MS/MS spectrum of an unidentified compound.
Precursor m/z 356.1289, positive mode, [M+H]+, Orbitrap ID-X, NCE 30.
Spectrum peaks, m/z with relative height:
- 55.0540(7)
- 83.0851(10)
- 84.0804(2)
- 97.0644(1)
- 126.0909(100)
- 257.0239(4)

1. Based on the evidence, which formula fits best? C17H23Cl2N3O
2. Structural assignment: Clc1ccc(Cl)c(N2CCN(C(=O)N3CCC(C)CC3)CC2)c1
